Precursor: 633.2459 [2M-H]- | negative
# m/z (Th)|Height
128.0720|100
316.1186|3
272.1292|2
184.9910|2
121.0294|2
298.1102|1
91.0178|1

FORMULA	C17H19NO5
SMILES	COc1ccc2c(CC(=O)N3CCCCC3C(=O)O)coc2c1
INSTRUMENT	Bruker timsTOF Pro 2
COLLISION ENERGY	60 eV
CCS	239.3
